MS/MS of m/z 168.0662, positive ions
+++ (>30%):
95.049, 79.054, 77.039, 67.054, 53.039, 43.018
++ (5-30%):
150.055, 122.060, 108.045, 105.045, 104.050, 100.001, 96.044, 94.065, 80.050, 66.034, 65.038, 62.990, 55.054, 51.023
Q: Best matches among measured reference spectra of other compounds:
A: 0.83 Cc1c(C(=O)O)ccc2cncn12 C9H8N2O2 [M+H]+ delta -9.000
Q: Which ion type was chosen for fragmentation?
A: [M+H]+
Q: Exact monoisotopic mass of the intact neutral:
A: 167.0582
Q: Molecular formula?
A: C8H9NO3
Q: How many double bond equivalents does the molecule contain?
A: 5
Q: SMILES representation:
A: Cc1cc(=O)[nH]c(C)c1C(=O)O
Q: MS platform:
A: Orbitrap ID-X
Q: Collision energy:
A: NCE 60%
